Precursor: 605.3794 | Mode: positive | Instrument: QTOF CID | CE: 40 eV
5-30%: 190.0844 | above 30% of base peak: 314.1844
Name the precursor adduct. [2M+Na]+
Deduce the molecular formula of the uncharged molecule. C16H25N3O2
Precursor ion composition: C32H50N6NaO4+
Which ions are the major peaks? 314.1844 C16H25N3NaO2+
Candidate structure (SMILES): CCC(=O)N1CCCCC1c1nc(C2CCCCC2)no1
